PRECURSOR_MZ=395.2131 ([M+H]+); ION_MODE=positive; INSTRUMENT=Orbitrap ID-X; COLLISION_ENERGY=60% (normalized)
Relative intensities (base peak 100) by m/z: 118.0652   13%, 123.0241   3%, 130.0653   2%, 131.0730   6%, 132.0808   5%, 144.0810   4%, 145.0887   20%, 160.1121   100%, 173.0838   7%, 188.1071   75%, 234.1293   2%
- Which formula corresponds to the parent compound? C24H27FN2O2
- Is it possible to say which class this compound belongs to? Carbonyl compounds
- Identify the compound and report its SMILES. CC1(C)C(=O)N(CCN2CCC(C(=O)c3ccc(F)cc3)CC2)c2ccccc21
